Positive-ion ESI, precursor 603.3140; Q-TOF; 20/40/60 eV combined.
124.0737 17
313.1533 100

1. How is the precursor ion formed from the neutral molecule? [2M+Na]+
2. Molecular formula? C16H22N2O3
3. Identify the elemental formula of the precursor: C32H44N4NaO6+
4. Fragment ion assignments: 313.1533 C16H22N2NaO3+; 124.0737 C5H11NNaO+
5. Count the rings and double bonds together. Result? 7
6. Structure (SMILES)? Cc1cccc2c1OCCC2NC(=O)N1CCCC1CO
